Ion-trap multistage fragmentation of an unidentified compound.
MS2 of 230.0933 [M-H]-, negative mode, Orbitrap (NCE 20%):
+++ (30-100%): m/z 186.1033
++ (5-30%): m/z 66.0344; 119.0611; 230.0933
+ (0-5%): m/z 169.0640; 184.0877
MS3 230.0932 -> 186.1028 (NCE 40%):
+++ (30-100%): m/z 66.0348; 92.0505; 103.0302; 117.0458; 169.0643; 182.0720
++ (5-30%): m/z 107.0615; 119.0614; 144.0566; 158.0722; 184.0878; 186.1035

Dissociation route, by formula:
C12H12N3O2- -(CO2)-> C11H12N3-
Q: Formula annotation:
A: C12H13N3O2
Q: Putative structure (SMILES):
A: Cc1cnc2c(c1)c(C1CC1)nn2CC(=O)O
